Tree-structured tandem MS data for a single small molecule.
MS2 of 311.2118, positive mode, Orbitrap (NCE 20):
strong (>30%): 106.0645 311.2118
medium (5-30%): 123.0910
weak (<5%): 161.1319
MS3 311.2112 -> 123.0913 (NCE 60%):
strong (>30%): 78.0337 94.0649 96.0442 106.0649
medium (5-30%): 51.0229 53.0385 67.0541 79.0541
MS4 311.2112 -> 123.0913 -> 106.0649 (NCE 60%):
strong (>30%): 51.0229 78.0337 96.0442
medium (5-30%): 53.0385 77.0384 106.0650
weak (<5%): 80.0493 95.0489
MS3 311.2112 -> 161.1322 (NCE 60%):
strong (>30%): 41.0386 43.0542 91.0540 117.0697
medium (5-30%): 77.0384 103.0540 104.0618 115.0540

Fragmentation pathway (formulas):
C20H27N2O+ -(C13H16O)-> C7H11N2+ -(H3N)-> C7H8N+
C20H27N2O+ -(C8H10N2O)-> C12H17+
{"adduct": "[M+H]+", "formula": "C20H26N2O", "smiles": "c1cc(CC(C)C)ccc1C(C)C(=O)NCCc1ccccn1"}
